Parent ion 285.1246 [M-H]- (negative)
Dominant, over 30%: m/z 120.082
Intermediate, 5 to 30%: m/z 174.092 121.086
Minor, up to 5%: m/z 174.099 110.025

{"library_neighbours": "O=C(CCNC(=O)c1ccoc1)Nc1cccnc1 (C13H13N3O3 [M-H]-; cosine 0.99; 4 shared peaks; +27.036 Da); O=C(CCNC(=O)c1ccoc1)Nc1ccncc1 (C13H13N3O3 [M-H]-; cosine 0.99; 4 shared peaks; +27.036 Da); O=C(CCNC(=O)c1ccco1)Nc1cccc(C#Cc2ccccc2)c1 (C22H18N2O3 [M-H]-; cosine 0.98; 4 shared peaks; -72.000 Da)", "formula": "C16H18N2O3", "smiles": "Cc1cc(C)cc(NC(=O)CCNC(=O)c2ccco2)c1", "instrument": "Bruker timsTOF Pro 2", "collision_energy": "40 eV", "ccs": "172.8"}
